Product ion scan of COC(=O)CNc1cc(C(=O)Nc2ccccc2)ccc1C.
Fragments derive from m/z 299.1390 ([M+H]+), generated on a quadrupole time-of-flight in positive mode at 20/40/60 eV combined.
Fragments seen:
77.0387 142 C6H5+
91.0544 403 C7H7+
92.0521 124
117.0580 261 C8H7N+
118.0655 725 C8H8N+
120.0447 70 C7H6NO+
120.0812 658 C8H10N+
146.0606 226 C9H8NO+
178.0865 64 C10H12NO2+
180.1027 156 C10H14NO2+
206.0819 327 C11H12NO3+
239.1188 999 C15H15N2O+
299.1397 388 C17H19N2O3+
